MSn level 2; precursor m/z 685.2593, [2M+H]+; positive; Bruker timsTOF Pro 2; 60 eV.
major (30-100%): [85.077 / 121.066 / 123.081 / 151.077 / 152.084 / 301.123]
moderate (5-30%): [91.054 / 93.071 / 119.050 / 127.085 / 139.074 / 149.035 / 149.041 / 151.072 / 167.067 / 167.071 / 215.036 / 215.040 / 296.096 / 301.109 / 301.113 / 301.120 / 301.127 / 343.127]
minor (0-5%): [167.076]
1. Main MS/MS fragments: 139.074 C8H11O2+; 123.081 C8H11O+; 119.050 C8H7O+; 91.054 C7H7+; 85.077 C4H9N2+
2. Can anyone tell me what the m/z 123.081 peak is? C8H11O+
3. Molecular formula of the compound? C15H22N2O5S
4. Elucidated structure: COc1cc(S(=O)(=O)N2CCN(C(C)=O)CC2)c(OC)cc1C
5. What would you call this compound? 1-[4-(2,5-dimethoxy-4-methylbenzenesulfonyl)piperazin-1-yl]ethan-1-one
